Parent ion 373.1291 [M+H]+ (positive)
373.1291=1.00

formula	C21H16N4O3
precursor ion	C21H17N4O3+
instrument	Orbitrap ID-X
collision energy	NCE 20
